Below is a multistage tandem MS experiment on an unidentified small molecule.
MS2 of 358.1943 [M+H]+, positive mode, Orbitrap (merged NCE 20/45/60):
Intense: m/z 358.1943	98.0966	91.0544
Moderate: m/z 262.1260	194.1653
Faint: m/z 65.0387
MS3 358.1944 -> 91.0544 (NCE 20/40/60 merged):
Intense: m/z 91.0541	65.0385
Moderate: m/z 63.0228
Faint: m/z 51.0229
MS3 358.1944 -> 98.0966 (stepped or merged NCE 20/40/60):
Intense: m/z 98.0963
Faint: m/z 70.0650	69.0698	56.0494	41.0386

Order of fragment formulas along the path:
C20H28N3OS+ -(C13H21N3OS)-> C7H7+
C20H28N3OS+ -(C14H16N2OS)-> C6H12N+
Formula: C20H27N3OS
Smiles: Cc1cc(C)n(CC2CCN(C(=O)CSCc3ccccc3)CC2)n1
